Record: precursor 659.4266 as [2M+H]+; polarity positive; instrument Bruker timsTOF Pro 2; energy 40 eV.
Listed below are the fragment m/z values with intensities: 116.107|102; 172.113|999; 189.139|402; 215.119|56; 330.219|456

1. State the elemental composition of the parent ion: C38H55N6O4+
2. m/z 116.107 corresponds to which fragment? C6H14NO+
3. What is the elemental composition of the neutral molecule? C19H27N3O2
4. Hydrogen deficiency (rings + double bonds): 8
5. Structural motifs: alcohol, urea, benzene ring, indole
6. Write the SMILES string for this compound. C(CNC(=O)NC1CCC(O)CC1)c1c[nH]c2c(CC)cccc12
